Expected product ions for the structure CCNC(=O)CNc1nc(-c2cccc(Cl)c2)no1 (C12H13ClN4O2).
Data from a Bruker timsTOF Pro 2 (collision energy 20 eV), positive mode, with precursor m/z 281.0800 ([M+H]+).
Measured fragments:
low:
281.081 236.023 111.000 101.035 86.061
mid:
208.028
high:
179.002 153.022 129.066
CCS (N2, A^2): 165.0
